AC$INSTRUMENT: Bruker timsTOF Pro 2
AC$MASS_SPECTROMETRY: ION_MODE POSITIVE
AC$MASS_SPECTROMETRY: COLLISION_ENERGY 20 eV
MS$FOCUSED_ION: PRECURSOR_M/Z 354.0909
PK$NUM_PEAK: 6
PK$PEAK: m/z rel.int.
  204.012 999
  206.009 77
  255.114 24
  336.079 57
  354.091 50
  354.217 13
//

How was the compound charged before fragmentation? [M+H]+
What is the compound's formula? C18H15N3O3S
Parent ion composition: C18H16N3O3S+
Fragmentation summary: 336.079 C18H14N3O2S+, 204.012 C10H6NO2S+
Structure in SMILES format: NC(=O)Cc1ccc(NC(=O)c2ccc(-c3cccs3)[nH]c2=O)cc1
